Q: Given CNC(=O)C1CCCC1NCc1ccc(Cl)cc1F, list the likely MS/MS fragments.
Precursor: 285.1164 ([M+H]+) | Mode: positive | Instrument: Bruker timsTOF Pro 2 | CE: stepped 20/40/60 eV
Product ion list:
faint at m/z 83.0288 116.9903 126.0918.
moderate at m/z 98.0966 107.0292 108.0368 254.0749 267.1065 285.1172.
intense at m/z 143.0063.
CCS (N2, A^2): 164.8
